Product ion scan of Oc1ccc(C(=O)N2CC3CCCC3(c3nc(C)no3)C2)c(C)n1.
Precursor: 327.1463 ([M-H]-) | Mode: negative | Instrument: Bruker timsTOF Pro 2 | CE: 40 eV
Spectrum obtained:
  243.1145,1.00 (C14H15N2O2-)
  176.0831,0.96 (C9H10N3O-)
  107.0382,0.64
  135.0353,0.63
  327.1480,0.37 (C17H19N4O3-)
  147.0556,0.15 (C8H7N2O-)
  108.0456,0.14 (C6H6NO-)
  192.1147,0.14 (C10H14N3O-)
  270.1248,0.10
  311.1150,0.07 (C16H15N4O3-)
  178.0991,0.06 (C9H12N3O-)
  163.0514,0.05 (C8H7N2O2-)
  297.0991,0.05 (C15H13N4O3-)
  149.0353,0.05 (C7H5N2O2-)
  203.0828,0.05 (C11H11N2O2-)
  151.0867,0.05 (C8H11N2O-)
